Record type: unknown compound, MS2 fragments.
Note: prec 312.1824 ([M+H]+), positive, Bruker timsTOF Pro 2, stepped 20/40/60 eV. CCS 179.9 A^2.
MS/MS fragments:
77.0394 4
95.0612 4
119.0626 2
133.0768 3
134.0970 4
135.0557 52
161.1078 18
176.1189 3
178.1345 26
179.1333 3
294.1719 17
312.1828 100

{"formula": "C17H21N5O", "name": "N-[5-(piperidin-1-yl)pyridin-2-yl]-1H,4H,5H,6H-cyclopenta[c]pyrazole-3-carboxamide", "smiles": "O=C(Nc1ccc(N2CCCCC2)cn1)c1n[nH]c2c1CCC2"}
